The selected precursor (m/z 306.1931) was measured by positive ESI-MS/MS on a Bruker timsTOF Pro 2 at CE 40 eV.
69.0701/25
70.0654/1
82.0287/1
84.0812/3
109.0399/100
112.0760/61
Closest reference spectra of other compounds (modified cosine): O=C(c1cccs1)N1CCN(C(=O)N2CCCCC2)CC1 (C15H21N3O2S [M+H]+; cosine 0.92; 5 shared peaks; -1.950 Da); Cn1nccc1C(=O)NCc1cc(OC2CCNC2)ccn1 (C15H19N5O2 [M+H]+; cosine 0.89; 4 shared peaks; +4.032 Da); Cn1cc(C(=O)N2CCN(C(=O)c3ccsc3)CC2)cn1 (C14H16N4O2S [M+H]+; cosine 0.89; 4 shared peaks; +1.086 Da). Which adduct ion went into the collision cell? [M+H]+. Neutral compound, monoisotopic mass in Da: 305.1852. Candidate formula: C15H23N5O2. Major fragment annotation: 112.0760 C6H10NO+; 109.0399 C5H5N2O+; 84.0812 C5H10N+; 69.0701 C5H9+. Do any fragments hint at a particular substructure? 84.0812 = tetrahydropyridinium (piperidine type). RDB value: 7. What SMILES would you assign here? N1(C(=O)N2CCN(C(=O)c3cnn(C)c3)CC2)CCCCC1.
